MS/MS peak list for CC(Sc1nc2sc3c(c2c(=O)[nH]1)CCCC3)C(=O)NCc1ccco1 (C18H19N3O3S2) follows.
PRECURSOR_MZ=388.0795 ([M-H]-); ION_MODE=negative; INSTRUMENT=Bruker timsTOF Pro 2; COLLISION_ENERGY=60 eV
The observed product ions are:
Product m/z	Int.	label
96.0454	0.02	C5H6NO-
121.0406	0.69
150.0010	0.04	C7H4NOS-
162.0393	0.02
176.0167	0.02
177.0122	0.11	C8H5N2OS-
177.0244	0.02	C9H7NOS-
177.0499	0.12	C9H9N2S-
178.0336	0.52
205.0434	0.04	C10H9N2OS-
220.0558	1.00
230.0370	0.02
237.0173	0.20	C10H9N2OS2-
250.0240	0.10
282.0721	0.07
